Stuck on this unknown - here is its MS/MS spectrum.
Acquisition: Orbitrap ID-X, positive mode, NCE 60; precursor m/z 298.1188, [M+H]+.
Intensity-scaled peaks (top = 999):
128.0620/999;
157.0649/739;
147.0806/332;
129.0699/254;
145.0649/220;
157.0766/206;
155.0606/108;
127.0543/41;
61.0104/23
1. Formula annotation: C16H15N3O3
2. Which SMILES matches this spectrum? COC(=O)c1[nH]ncc1NC(=O)c1ccc2c(c1)CCC=C2
